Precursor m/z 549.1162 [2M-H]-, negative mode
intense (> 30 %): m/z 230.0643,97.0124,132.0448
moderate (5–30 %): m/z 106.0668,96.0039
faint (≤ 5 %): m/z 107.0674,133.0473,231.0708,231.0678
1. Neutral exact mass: 275.0616
2. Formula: C14H13NO3S
3. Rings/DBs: 9
4. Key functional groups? carboxylic acid; amide; benzene ring; thiophene
5. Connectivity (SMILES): Cc1ccc(C(=O)Nc2cccc(CC(=O)O)c2)s1
6. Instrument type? Bruker timsTOF Pro 2
7. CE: 60 eV
8. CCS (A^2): 222.6
